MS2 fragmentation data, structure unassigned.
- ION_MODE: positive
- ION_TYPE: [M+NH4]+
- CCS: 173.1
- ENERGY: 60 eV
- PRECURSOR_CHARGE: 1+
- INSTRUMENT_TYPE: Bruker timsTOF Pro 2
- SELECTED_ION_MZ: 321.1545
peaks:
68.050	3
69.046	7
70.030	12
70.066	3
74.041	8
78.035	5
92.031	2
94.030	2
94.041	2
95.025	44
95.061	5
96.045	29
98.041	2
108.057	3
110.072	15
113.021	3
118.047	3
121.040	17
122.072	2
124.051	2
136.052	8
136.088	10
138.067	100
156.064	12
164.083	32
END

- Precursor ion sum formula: C15H21N4O4+
- Peak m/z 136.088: C7H10N3+
- Which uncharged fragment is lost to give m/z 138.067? C9H13NO3
- Proposed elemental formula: C15H17N3O4
- What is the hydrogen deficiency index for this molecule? 9
- Notes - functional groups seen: carboxylic acid, amide, methoxy, benzene ring, pyrazole
- Proposed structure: COc1cc(NC(=O)CCc2cnn(C)c2)ccc1C(=O)O
